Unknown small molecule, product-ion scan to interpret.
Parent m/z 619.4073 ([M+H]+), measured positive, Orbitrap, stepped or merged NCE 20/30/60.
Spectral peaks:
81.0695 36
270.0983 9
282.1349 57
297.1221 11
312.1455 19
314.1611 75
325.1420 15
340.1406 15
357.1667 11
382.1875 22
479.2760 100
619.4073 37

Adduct [M+H]+ -> M = 619.4073 - 1.0073 = 618.4000 Da
Mass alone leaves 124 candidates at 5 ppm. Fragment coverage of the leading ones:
C31H54ClF3N6O +0.1 ppm, 85%
C30H55FN4O8 -0.6 ppm, 93%
C34H50N8O3 -0.9 ppm, 100%
Formula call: C34H50N8O3 | -0.9 ppm | RDBE 14
Sub-formulas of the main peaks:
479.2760 C26H35N6O3+, loss of C8H16N2
382.1875 C20H24N5O3+, loss of C14H27N3
357.1667 C17H21N6O3+, loss of C17H30N2
340.1406 C17H18N5O3+, loss of C17H33N3
314.1611 C16H20N5O2+, loss of C18H31N3O
312.1455 C16H18N5O2+, loss of C18H33N3O
282.1349 C15H16N5O+, loss of C19H35N3O2
270.0983 C13H12N5O2+, loss of C21H39N3O
81.0695 C6H9+, loss of C28H42N8O3
Matched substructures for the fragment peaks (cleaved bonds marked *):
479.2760 *C1CCC(NC(=O)c2ccc(Nc3ncc4c(n3)N(C(C)C)C(CC)C(=O)N4C)c(OC)c2)CC1
382.1875 *C(=O)c1ccc(Nc2ncc3c(n2)N(C(C)C)C(CC)C(=O)N3C)c(OC)c1
357.1667 *NC(=O)c1ccc(Nc2ncc3c(n2)N(*)C(CC)C(=O)N3C)c(OC)c1
340.1406 *C(=O)c1ccc(Nc2ncc3c(n2)N(*)C(CC)C(=O)N3C)c(OC)c1
Name: Volasertib; Formula: C34H50N8O3; SMILES: CCC1C(=O)N(C)c2cnc(Nc3ccc(C(=O)NC4CCC(N5CCN(CC6CC6)CC5)CC4)cc3OC)nc2N1C(C)C
Isomeric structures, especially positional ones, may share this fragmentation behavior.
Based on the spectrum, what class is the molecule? Pteridines and derivatives
